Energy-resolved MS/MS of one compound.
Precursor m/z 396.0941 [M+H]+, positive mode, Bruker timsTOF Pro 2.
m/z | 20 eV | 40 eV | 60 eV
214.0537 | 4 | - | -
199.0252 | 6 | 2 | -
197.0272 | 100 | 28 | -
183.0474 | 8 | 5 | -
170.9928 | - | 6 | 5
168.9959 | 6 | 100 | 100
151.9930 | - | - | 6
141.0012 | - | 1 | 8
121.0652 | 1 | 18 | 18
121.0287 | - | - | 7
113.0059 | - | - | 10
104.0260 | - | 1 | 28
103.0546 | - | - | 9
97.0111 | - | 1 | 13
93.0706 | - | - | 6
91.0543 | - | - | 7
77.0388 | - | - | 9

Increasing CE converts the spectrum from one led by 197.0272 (C9H9O3S+) to one led by 168.9959 (C7H5O3S+).
Fragments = 197.0272 C9H9O3S+, 168.9959 C7H5O3S+, 113.0059 C5H5OS+, 104.0260 C7H4O+, 97.0111 C5H5S+
Formula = C18H21NO5S2
Name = 2-(ethanesulfonyl)-N-[1-(4-methanesulfonylphenyl)ethyl]benzamide
Smiles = CCS(=O)(=O)c1ccccc1C(=O)NC(C)c1ccc(S(C)(=O)=O)cc1
